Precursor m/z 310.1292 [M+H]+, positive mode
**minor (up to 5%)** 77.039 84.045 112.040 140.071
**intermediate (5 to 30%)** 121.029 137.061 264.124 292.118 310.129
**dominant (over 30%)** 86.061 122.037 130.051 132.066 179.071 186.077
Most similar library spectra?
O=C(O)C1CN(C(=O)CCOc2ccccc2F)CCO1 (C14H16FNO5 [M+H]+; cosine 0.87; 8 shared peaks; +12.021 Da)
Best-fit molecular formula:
C15H19NO6
Which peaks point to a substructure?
77.039 = phenyl
Q: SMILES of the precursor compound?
COc1ccccc1OCCC(=O)N1CCOCC1C(=O)O
Which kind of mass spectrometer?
Bruker timsTOF Pro 2
CE:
20/40/60 eV combined
